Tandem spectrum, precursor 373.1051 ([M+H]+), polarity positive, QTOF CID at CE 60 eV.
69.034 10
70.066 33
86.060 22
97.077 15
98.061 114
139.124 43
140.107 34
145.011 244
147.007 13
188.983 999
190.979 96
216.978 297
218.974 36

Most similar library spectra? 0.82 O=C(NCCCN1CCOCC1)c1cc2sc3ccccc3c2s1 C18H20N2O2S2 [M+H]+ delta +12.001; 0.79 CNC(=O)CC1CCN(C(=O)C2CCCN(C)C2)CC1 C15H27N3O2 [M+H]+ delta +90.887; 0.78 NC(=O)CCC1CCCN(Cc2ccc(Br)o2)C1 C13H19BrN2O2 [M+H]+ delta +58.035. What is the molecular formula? C19H20N2O2S2. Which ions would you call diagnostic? 70.066 = pyrrolinium (proline/pyrrolidine immonium). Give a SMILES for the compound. C(C(C)CNC(=O)c1cc2sc3ccccc3c2s1)N1CCCC1=O.
